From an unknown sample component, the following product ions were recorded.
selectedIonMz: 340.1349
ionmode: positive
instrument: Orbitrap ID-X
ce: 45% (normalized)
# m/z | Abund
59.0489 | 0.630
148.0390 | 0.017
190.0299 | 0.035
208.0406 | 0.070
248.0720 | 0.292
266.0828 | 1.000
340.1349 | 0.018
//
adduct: [M+H]+
formula: C20H18FNO3
smiles: COCCn1cc(C(=O)c2ccc(C)cc2)c(=O)c2cc(F)ccc21
